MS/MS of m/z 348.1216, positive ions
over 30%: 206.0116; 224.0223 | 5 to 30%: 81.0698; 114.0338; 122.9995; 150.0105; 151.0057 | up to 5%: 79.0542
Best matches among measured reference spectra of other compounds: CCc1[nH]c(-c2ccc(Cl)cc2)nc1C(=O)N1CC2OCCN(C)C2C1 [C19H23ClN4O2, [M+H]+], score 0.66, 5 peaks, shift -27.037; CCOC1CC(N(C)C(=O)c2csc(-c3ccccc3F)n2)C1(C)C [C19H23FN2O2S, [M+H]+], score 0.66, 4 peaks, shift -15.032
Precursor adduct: [M+H]+
Exact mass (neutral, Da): 347.1149
Chemical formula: C16H18ClN5O2
Peak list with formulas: 206.0116 C9H5ClN3O+; 81.0698 C6H9+
Connectivity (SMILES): NC(=O)C1(NC(=O)c2cnn(-c3ccc(Cl)cc3)n2)CCCCC1
Which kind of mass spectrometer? Orbitrap ID-X
Collision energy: 60% (normalized)
